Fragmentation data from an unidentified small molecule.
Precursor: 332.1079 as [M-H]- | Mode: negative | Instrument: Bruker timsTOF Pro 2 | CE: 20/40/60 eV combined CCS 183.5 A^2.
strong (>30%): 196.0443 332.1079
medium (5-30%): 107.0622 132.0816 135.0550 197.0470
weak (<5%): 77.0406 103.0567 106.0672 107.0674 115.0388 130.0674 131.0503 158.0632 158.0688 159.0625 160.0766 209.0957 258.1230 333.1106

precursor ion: C16H18N3O3S-
fragments: 196.0443 C9H10NO2S-, 160.0766 C10H10NO-, 135.0550 C7H7N2O-, 132.0816 C9H10N-, 130.0674 C9H8N-, 107.0622 C6H7N2-
formula: C16H19N3O3S
rdbe: 9
name: 2-(3,5-dimethyl-1H-pyrazol-4-yl)-N-(1,1-dioxo-2,3-dihydro-1lambda6-benzothiophen-3-yl)-N-methylacetamide
smiles: Cc1n[nH]c(C)c1CC(=O)N(C)C1CS(=O)(=O)c2ccccc21
